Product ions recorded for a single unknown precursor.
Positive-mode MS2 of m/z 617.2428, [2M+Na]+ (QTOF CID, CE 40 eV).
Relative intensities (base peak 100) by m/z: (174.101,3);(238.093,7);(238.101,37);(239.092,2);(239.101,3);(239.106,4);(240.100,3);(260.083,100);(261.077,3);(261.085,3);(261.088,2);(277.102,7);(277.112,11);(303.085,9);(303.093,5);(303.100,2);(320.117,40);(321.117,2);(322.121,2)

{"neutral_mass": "297.1259", "precursor_ion": "C24H38N10NaO4S2+", "fragments": "260.083 C11H15N3NaOS+; 238.101 C11H16N3OS+", "formula": "C12H19N5O2S", "rdbe": "6", "groups": "amide, imide, urea, thioether", "smiles": "CC(Sc1nnc(C(C)C)n1C1CC1)C(=O)NC(N)=O"}
